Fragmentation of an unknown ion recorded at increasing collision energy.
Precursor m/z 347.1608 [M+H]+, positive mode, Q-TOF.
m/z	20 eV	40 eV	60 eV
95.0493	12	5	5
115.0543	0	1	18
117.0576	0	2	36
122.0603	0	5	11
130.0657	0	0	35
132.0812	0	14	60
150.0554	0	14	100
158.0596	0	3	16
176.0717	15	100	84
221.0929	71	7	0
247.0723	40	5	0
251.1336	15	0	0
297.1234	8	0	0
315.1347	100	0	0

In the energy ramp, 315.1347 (C17H19N2O4+) starts as the base peak and 150.0554 (C8H8NO2+) ends as it.
FRAGMENTS: 315.1347 C17H19N2O4+, 247.0723 C12H11N2O4+, 221.0929 C11H13N2O3+, 176.0717 C10H10NO2+, 158.0596 C10H8NO+, 150.0554 C8H8NO2+, 132.0812 C9H10N+, 130.0657 C9H8N+
FORMULA: C18H22N2O5
SMILES: COC1(CC(=O)NC2CCc3cc(C(=O)O)ccc3NC2=O)CCC1
